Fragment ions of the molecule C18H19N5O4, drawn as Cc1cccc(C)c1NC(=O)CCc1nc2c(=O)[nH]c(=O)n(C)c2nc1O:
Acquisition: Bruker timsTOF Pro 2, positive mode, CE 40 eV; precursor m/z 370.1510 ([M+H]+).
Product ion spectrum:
#Product m/z	rel. int.	Ion
221.0673	100	C9H9N4O3+
207.0521	96	C8H7N4O3+
249.0630	28	C10H9N4O4+
164.0463	26
150.0671	7
193.0726	7	C8H9N4O2+
178.0620	6
136.0517	3
Ion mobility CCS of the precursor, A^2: 189.1
